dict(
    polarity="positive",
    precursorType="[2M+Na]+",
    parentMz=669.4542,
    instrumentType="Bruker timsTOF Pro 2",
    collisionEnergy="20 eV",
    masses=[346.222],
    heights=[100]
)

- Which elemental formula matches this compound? C16H29N5O2
- Which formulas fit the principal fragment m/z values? 346.222 C16H29N5NaO2+
